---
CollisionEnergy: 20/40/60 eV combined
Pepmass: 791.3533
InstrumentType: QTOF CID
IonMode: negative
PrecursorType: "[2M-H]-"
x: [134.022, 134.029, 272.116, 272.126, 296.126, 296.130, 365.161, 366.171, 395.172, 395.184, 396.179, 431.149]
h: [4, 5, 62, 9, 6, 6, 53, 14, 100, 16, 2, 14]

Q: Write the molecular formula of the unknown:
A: C21H24N4O4
Q: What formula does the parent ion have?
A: C42H47N8O8-
Q: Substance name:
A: N-{4-[(5-cyclopropyl-1,2,4-oxadiazol-3-yl)methoxy]phenyl}-1-(cyclopropylmethyl)-5-oxopyrrolidine-3-carboxamide
Q: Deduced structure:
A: O=C(Nc1ccc(OCc2noc(C3CC3)n2)cc1)C1CC(=O)N(CC2CC2)C1
